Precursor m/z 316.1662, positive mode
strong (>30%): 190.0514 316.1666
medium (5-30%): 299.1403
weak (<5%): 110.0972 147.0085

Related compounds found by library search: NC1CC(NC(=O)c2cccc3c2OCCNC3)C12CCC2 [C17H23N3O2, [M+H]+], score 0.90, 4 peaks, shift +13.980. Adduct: [M+H]+. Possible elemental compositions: C17H21N3O3 (+2.0 ppm), C12H22ClN7O (+4.7 ppm), C8H26N7O2PS (-5.4 ppm); 34 CHNOPSFCl formulas within 10 ppm. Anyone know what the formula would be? C17H21N3O3. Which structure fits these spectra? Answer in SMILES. C1CC2(C1)CN(C(=O)c1ccc3c(c1)C(=O)NCCO3)CC2N. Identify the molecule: 7-{8-amino-6-azaspiro[3.4]octane-6-carbonyl}-2,3,4,5-tetrahydro-1,4-benzoxazepin-5-one. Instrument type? Bruker timsTOF Pro 2. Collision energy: 20 eV. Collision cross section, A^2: 178.1.
